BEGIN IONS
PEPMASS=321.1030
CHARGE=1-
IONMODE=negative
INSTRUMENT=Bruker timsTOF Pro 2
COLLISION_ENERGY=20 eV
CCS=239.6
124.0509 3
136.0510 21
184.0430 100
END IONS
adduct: [M-H]-
neutral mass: 322.1100
candidate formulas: C14H18N4O3S (+1.0 ppm), C10H22F3N2O2PS (+3.4 ppm), C14H15FN4O4 (+7.9 ppm), C11H22N4O3S2 (-9.5 ppm); 60 CHNOPSFCl formulas within 10 ppm
formula: C14H18N4O3S
fragments: 184.0430 C8H10NO2S-, 136.0510 C6H6N3O-, 124.0509 C5H6N3O-
smiles: CCc1ccccc1S(=O)(=O)NCCC(=O)Nc1ncc[nH]1
